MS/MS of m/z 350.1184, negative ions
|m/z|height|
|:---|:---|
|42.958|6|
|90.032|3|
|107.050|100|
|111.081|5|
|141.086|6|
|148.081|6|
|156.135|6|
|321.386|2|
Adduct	[M+HCOO]-
Formula	C15H19N3O2S
Smiles	CC(C)(C)c1nnc(CNC(=O)Cc2cccc(O)c2)s1
Instrument	Bruker timsTOF Pro 2
Collision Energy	20/40/60 eV combined
Ccs	264.2
